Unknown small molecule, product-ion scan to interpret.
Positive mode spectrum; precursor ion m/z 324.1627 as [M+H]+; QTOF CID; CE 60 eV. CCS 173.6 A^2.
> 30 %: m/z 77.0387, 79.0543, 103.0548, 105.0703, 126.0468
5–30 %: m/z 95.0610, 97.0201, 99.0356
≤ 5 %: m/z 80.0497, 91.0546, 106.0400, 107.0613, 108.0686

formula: C18H18FN5
smiles: Fc1cnc(N2CCc3c(ncn3CCc3ccccc3)C2)nc1
